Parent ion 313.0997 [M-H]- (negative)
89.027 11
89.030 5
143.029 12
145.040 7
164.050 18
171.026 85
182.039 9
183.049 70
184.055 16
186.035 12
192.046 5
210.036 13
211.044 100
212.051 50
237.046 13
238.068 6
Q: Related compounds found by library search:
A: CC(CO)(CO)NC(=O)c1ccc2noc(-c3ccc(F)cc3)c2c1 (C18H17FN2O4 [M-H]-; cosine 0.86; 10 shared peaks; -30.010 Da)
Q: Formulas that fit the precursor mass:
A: C17H15FN2O3 (+1.0 ppm), C9H16F6N2O3 (+1.5 ppm), C12H24ClFN2S2 (+5.2 ppm), C12H24ClO5P (+6.3 ppm), C12H18N4O4S (+6.7 ppm); 53 CHNOPSFCl formulas within 10 ppm
Q: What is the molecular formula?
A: C17H15FN2O3
Q: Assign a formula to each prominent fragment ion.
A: 211.044 C13H6FNO-, 210.036 C13H5FNO-, 182.039 C12H5FN-, 164.050 C12H6N-, 145.040 C8H5N2O-
Q: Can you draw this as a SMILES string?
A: CC(CO)NC(=O)c1ccc2noc(-c3ccc(F)cc3)c2c1
Q: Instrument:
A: Bruker timsTOF Pro 2
Q: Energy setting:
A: 60 eV
Q: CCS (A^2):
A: 178.5
